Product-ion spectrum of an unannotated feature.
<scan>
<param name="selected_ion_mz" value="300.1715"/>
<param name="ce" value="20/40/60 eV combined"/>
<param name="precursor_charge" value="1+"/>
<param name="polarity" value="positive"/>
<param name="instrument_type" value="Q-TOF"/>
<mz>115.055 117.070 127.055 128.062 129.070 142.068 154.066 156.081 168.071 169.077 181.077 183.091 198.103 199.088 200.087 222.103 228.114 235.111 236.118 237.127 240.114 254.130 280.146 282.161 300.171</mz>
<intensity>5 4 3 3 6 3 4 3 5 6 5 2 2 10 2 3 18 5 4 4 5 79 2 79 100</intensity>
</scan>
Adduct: [M+H]+
Formula: C17H21N3O2
Smiles: Cc1cc(CO)ccc1-c1cnc(N2CCCC(O)C2)nc1
